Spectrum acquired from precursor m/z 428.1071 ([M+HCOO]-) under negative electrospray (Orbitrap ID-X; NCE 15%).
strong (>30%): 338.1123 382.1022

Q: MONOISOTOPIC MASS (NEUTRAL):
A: 383.1093
Q: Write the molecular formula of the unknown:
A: C17H16F3N3O4
Q: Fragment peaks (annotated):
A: 382.1022 C17H15F3N3O4-, 338.1123 C16H15F3N3O2-
Q: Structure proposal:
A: O=C(O)c1cnn(-c2cccc(NC(=O)C3CCCOC3)c2)c1C(F)(F)F
